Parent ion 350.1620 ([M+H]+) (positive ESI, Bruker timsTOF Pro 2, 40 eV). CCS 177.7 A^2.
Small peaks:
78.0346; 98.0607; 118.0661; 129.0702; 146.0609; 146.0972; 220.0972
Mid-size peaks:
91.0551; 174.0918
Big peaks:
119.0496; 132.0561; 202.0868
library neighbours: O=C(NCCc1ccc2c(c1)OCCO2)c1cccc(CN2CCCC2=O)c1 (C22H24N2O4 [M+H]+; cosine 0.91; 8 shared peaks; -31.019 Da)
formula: C19H19N5O2
groups: amide, lactam, benzene ring, pyridine
smiles: O=C(NCc1nnc2ccccn12)c1cccc(CN2CCCC2=O)c1
